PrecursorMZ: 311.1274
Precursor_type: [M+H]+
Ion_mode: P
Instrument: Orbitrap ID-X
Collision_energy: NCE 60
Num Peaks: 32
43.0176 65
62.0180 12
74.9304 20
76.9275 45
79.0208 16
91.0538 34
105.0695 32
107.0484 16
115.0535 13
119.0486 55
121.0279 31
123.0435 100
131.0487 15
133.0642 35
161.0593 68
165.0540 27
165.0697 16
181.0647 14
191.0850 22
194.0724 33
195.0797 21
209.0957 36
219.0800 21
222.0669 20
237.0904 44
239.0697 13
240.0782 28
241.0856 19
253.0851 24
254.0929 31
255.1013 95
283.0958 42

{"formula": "C19H18O4", "smiles": "CCOc1cc(-c2ccc(O)cc2)cc(=O)c2c(C)oc(C)c12", "name": "8-ethoxy-6-(4-hydroxyphenyl)-1,3-dimethyl-4H-cyclohepta[c]furan-4-one"}
